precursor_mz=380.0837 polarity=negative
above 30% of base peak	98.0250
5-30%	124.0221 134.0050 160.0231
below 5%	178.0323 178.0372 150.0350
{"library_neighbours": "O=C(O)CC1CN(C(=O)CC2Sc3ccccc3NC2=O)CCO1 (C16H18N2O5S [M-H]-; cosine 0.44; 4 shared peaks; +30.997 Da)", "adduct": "[M+Cl]-", "neutral_mass": "345.1147", "formula": "C17H19N3O3S", "smiles": "CC(CNC(=O)CCN1C(=O)CCC1=O)c1nc2ccccc2s1", "name": "N-[2-(1,3-benzothiazol-2-yl)propyl]-3-(2,5-dioxopyrrolidin-1-yl)propanamide", "instrument": "Bruker timsTOF Pro 2", "collision_energy": "60 eV", "ccs": "184.4"}
